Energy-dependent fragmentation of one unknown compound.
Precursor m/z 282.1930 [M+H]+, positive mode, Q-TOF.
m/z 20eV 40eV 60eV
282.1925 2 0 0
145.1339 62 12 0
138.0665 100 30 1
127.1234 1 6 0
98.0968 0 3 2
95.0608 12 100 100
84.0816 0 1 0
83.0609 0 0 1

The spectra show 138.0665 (C6H8N3O+) as the strongest signal at low energy, with 95.0608 (C5H7N2+) taking its place at high energy.
MS2 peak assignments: 145.1339 C7H17N2O+, 138.0665 C6H8N3O+, 95.0608 C5H7N2+. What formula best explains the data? C13H23N5O2. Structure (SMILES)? CC(O)CN1CCN(C(=O)NCc2nccn2C)CC1. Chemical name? 4-[(2R)-2-hydroxypropyl]-N-[(1-methyl-1H-imidazol-2-yl)methyl]piperazine-1-carboxamide.
